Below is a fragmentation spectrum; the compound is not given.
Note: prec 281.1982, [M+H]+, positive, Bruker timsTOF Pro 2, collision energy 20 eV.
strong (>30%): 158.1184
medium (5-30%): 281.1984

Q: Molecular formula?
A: C14H24N4O2
Q: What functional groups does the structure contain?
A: methoxy, tertiary amine, pyrrolidine
Q: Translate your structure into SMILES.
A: COCC1CC(OC)CN1Cc1nnc(C)n1C1CC1
